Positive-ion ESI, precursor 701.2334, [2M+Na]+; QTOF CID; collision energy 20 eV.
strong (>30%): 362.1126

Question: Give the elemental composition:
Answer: C18H17N3O4
Question: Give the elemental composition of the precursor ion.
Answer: C36H34N6NaO8+
